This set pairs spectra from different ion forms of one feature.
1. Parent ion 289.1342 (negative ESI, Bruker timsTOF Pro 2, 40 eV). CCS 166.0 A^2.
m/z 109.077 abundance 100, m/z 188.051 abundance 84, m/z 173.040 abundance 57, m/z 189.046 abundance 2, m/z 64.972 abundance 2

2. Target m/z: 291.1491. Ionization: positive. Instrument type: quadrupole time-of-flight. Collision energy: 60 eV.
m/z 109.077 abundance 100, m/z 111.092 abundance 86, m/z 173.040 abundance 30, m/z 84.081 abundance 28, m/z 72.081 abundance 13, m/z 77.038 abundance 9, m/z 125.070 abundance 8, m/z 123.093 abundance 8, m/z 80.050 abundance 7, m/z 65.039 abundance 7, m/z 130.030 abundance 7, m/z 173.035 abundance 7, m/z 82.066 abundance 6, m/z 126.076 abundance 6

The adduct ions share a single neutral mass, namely 290.1415 from 289.1342 as [M-H]-, 290.1418 from 291.1491 as [M+H]+.
Question: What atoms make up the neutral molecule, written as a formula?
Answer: C11H22N4O3S
Question: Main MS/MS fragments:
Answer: from the [M+H]+ precursor, 173.040 C6H9N2O2S+; 111.092 C6H11N2+; 109.077 C6H9N2+; 84.081 C5H10N+; 72.081 C4H10N+
Question: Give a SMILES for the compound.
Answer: Cc1nn(C)c(C)c1S(=O)(=O)NC(CO)CN(C)C
